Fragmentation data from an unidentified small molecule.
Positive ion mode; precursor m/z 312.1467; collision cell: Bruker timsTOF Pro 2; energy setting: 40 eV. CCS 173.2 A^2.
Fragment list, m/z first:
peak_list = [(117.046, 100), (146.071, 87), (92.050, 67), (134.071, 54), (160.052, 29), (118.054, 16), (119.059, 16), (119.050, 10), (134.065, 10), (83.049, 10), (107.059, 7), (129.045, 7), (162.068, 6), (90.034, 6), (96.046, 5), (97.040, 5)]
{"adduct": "[M+H]+", "formula": "C16H17N5O2", "smiles": "Cc1ncccc1-c1noc(C2OCCC2Cn2ccnc2)n1", "name": "3-{5-[(2S,3S)-3-[(1H-imidazol-1-yl)methyl]oxolan-2-yl]-1,2,4-oxadiazol-3-yl}-2-methylpyridine"}
